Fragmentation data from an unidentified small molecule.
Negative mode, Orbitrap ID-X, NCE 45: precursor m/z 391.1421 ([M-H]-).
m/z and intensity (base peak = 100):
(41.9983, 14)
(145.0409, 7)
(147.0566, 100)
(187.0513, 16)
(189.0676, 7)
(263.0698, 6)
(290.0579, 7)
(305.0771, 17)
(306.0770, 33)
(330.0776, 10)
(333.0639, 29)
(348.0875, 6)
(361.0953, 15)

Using [M-H]-, the arithmetic 391.1421 + 1.0073 gives 392.1494 Da for M.
Exam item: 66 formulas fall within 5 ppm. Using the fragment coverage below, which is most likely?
C14H26ClN6O3P +0.3 ppm, 73%
C14H20N10O2S +0.6 ppm, 83%
C13H22ClFN8O3 +1.6 ppm, 79%
C12H22FN8O4P +2.1 ppm, 81%
C21H20N4O4 +2.3 ppm, 86%
Tie-break: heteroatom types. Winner C21H20N4O4 (+2.3 ppm, RDBE 14); runner-up C14H20N10O2S needs more element kinds.
Which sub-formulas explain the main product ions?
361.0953 C19H13N4O4-, loss of C2H6
348.0875 C18H12N4O4-, loss of C3H7
333.0639 C17H9N4O4-, loss of C4H10
290.0579 C16H8N3O3-, loss of C5H11NO
187.0513 C10H7N2O2-, loss of C11H12N2O2
41.9983 CNO-, loss of C20H19N3O3; cyanate
Give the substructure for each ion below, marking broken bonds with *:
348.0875 *n1c(=O)oc2cc(-c3noc(-c4cccc(NC(C)=O)c4C)n3)ccc21
290.0579 *c1cccc(-c2nc(-c3ccc4c(c3)oc(=O)n4*)no2)c1C
This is N-(2-METHYL-3-{3-[2-OXO-3-(PROPAN-2-YL)-2,3-DIHYDRO-1,3-BENZOXAZOL-6-YL]-1,2,4-OXADIAZOL-5-YL}PHENYL)ACETAMIDE (C21H20N4O4): c12ccc(-c3noc(-c4cccc(NC(C)=O)c4C)n3)cc1oc(=O)n2C(C)C
